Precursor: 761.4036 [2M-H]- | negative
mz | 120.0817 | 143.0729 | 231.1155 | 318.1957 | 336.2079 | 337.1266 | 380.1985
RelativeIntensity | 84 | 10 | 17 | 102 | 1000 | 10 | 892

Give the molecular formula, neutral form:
C22H27N3O3
What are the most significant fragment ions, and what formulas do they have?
380.1985 C22H26N3O3-; 336.2079 C21H26N3O-; 318.1957 C21H24N3-
Tentative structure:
c1(NC(=O)CN2CCN(Cc3cccc(C(=O)O)c3)CC2)c(C)cccc1C
Instrument:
Bruker timsTOF Pro 2
Which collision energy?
60 eV
Collision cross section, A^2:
279.6
